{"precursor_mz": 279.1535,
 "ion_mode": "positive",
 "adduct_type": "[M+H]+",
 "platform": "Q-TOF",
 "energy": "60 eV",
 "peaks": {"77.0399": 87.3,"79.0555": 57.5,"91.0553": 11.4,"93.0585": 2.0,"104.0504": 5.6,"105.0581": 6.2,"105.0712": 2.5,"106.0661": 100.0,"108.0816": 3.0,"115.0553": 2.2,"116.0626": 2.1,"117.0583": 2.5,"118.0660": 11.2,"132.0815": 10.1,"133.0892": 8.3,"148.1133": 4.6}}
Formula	C15H22N2OS
Smiles	O=C(c1ccc(C)c(NC(C)C)c1)N1CCSCC1
Name	2-methyl-N-(propan-2-yl)-5-(thiomorpholine-4-carbonyl)aniline
